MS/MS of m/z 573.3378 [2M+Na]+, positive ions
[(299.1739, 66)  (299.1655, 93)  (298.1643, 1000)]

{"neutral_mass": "275.1746", "formula": "C14H21N5O", "fragments": "298.1643 C14H21N5NaO+", "instrument": "Bruker timsTOF Pro 2", "collision_energy": "stepped 20/40/60 eV", "ccs": "279.1"}
